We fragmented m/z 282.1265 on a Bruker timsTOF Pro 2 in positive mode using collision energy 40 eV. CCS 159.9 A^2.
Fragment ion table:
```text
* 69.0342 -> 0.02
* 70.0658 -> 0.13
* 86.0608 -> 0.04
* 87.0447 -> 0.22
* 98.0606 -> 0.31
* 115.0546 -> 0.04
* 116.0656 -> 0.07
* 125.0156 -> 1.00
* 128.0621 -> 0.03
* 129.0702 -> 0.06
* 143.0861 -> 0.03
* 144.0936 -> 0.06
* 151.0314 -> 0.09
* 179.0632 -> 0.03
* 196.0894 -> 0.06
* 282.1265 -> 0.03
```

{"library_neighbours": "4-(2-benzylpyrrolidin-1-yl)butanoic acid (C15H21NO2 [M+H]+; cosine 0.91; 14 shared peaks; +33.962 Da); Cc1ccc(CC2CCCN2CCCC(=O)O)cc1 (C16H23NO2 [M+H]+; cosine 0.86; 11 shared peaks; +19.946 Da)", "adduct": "[M+H]+", "neutral_mass": "281.1183", "formula": "C15H20ClNO2", "diagnostic_ions": "125.0156 = chlorobenzyl, 70.0658 = pyrrolinium (proline/pyrrolidine immonium)", "smiles": "O=C(O)CCCN1CCCC1Cc1ccccc1Cl"}
